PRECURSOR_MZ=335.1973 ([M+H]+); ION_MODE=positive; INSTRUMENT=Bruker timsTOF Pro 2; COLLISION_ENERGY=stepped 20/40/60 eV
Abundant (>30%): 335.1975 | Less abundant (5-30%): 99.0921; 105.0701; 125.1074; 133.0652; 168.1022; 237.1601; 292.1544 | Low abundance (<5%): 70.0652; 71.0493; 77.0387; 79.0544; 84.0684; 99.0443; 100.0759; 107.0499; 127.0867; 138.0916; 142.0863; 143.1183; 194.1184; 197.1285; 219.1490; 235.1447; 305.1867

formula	C18H26N2O4
smiles	O=C(C1CCOC1)N1CCN(CC(O)COc2ccccc2)CC1
